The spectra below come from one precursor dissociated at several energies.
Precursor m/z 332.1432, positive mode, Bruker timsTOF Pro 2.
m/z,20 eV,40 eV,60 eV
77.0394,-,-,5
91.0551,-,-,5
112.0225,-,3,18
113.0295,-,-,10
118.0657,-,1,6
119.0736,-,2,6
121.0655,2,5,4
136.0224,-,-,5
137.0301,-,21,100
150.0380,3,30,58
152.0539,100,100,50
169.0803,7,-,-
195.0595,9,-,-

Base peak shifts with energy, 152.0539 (C8H10NS+) first, then 137.0301 (C7H7NS+) at the top of the ramp.
What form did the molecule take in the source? [M+H]+
Label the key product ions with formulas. 152.0539 C8H10NS+, 150.0380 C8H8NS+, 137.0301 C7H7NS+, 112.0225 C5H6NS+
Formula: C17H21N3O2S
Connectivity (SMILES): c1cc(O)cc(C(C)NC(=O)NC(c2nc(C)cs2)C2CC2)c1
